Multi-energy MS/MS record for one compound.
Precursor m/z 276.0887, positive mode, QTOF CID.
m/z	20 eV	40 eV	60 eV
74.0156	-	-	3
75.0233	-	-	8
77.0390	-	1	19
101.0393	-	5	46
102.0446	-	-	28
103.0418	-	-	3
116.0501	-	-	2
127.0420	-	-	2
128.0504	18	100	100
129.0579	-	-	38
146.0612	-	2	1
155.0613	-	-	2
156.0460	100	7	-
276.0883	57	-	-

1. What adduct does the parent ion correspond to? [M+H]+
2. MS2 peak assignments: 129.0579 C9H7N+; 128.0504 C9H6N+; 77.0390 C6H5+
3. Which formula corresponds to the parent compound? C15H9N5O
4. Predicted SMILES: c1ccc2c(-c3nc(-c4cnccn4)no3)cncc2c1
5. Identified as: 4-[3-(pyrazin-2-yl)-1,2,4-oxadiazol-5-yl]isoquinoline
